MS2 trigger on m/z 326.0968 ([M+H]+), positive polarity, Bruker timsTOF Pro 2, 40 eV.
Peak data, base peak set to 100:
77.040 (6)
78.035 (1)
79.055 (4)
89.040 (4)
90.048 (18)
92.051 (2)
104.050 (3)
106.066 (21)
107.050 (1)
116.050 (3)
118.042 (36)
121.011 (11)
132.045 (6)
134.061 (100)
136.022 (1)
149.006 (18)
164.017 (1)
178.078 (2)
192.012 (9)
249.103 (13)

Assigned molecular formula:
C17H15N3O2S
Top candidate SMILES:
NC(=O)c1cccc(CSc2nnc(Cc3ccccc3)o2)c1
